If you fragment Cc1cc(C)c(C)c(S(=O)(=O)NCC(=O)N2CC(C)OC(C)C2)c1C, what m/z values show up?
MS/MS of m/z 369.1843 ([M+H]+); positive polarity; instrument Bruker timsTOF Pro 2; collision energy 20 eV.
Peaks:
369.1834; 3 | 237.0725; 5 | 235.0754; 100 | 133.1016; 13
